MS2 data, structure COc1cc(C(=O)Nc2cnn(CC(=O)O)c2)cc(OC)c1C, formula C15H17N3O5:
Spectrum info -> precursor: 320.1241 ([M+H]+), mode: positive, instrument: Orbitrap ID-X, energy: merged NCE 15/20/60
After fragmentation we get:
67.0542[3]
79.0542[3]
80.0620[3]
91.0542[42] (C7H7+)
93.0699[9] (C7H9+)
95.0492[9]
108.0570[9] (C7H8O+)
109.0648[15] (C7H9O+)
119.0604[3]
122.0349[5] (C5H4N3O+)
123.0805[25] (C8H11O+)
136.0520[14] (C8H8O2+)
138.0676[8] (C8H10O2+)
153.0909[29] (C9H13O2+)
168.0403[18] (C6H6N3O3+)
169.0861[17]
179.0703[44] (C10H11O3+)
235.1189[3]
274.1187[19] (C14H16N3O3+)
320.1238[100] (C15H18N3O5+)
